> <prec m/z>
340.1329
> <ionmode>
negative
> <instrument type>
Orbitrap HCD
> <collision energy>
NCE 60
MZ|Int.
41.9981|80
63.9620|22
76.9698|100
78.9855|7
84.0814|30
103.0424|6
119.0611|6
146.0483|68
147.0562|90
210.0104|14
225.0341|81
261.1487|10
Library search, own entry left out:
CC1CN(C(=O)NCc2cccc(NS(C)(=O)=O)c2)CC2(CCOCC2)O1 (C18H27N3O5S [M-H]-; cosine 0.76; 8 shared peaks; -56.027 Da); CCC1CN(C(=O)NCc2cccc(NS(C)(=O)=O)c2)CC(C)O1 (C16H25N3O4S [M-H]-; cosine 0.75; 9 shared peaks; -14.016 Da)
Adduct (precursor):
[M-H]-
Which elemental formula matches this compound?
C15H23N3O4S
Q: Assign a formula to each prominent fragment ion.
225.0341 C9H9N2O3S-; 210.0104 C8H6N2O3S-; 147.0562 C8H7N2O-; 146.0483 C8H6N2O-; 84.0814 C5H10N-; 76.9698 CHO2S-; 63.9620 O2S-; 41.9981 CNO-
What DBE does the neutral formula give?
6
What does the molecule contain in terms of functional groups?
aniline nitrogen; sulfonamide; urea; benzene ring
Identify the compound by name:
N-[(3-methanesulfonamidophenyl)methyl]-2-methyl-1,4-oxazepane-4-carboxamide
Identify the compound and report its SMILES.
CC1CN(C(=O)NCc2cccc(NS(C)(=O)=O)c2)CCCO1
